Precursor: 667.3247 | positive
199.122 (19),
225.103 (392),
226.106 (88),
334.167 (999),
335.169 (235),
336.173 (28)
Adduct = [2M+H]+
Neutral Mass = 333.1590
Formula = C19H19N5O
Precursor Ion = C38H39N10O2+
Fragments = 334.167 C19H20N5O+; 225.103 C14H13N2O+
Name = N-(6-aminopyridin-3-yl)-1-(2-methylphenyl)-1H,4H,5H,6H-cyclopenta[c]pyrazole-3-carboxamide
Smiles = Cc1ccccc1-n1nc(C(=O)Nc2ccc(N)nc2)c2c1CCC2
Instrument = Bruker timsTOF Pro 2
Collision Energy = stepped 20/40/60 eV
Ccs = 280.2
